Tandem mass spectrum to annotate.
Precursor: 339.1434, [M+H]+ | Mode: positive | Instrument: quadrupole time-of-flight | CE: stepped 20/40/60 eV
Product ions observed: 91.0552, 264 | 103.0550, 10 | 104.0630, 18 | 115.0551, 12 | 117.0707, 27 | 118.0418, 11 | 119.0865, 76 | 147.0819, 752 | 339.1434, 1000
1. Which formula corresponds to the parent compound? C16H17F3N4O
2. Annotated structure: CCCc1ccc(C(=O)N2CCn3c(nnc3C(F)(F)F)C2)cc1
3. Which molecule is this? 7-(4-propylbenzoyl)-3-(trifluoromethyl)-5H,6H,7H,8H-[1,2,4]triazolo[4,3-a]pyrazine
